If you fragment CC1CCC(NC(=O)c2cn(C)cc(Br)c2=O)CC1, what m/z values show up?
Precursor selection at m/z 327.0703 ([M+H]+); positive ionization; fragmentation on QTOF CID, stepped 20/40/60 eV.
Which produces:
(79.0423 25)(C5H5N+) (97.1019 21)(C7H13+) (107.0368 38)(C6H5NO+) (116.9338 37) (130.9496 44) (157.9603 22)(C5H5BrN+) (169.9603 228)(C6H5BrN+) (185.9553 42)(C6H5BrNO+) (212.9662 282)(C7H6BrN2O+) (213.9502 999)(C7H5BrNO2+) (230.9767 466)(C7H8BrN2O2+) (327.0709 331)(C14H20BrN2O2+)
